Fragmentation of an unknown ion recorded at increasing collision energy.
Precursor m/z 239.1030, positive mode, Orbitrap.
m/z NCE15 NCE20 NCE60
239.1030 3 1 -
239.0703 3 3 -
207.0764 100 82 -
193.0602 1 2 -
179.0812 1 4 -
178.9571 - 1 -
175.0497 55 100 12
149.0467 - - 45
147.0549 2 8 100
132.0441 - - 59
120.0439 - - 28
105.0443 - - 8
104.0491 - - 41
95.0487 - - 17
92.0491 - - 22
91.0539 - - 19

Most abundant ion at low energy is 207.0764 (C10H11N2O3+); at high energy it is 147.0549 (C8H7N2O+).
{"adduct": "[M+H]+", "fragments": "207.0764 C10H11N2O3+; 175.0497 C9H7N2O2+; 149.0467 C8H7NO2+; 147.0549 C8H7N2O+; 132.0441 C8H6NO+; 120.0439 C7H6NO+; 104.0491 C7H6N+; 91.0539 C7H7+", "formula": "C11H14N2O4", "class": "Benzenoids > Benzene and substituted derivatives", "name": "Obtucarbamate A", "smiles": "COC(=O)Nc1ccc(C)c(NC(=O)OC)c1"}
